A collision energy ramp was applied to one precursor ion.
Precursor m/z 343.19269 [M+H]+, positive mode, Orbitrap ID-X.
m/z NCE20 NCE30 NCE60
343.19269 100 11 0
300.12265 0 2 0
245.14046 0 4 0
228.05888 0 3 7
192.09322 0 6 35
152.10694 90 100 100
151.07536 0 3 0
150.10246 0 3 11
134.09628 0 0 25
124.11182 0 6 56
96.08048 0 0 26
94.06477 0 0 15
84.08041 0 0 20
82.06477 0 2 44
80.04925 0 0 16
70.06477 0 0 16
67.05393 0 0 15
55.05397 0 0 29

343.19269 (C19H24FN4O+) is most intense at low collision energy but is overtaken by 152.10694 (C9H14NO+) at high collision energy.
Write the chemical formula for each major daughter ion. 192.09322 C10H11FN3+, 152.10694 C9H14NO+, 150.10246 C8H12N3+, 134.09628 C9H12N+, 124.11182 C8H14N+, 96.08048 C6H10N+, 94.06477 C6H8N+, 84.08041 C5H10N+
Molecular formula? C19H23FN4O
SMILES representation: Cc1cc(NC(=O)C2CCN(C3CC3)CC2)n(-c2ccccc2F)n1
